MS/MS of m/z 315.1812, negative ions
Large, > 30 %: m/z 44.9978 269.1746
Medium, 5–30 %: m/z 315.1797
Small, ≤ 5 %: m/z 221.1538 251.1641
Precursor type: [M+HCOO]-. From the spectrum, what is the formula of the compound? C15H26O4. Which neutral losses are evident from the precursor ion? CH2O2 (formic acid from the adduct) to 269.1746. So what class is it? Organooxygen compounds / Alcohols and polyols. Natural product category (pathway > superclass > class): Terpenoids > Sesquiterpenoids. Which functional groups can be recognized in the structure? alcohol. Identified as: 12-Hydroxy-6-epi-albrassitriol. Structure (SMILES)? C1(O)C=C(CO)C(O)(CO)C2(C)CCCC(C)(C)C12. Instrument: Orbitrap ID-X. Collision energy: NCE 20.
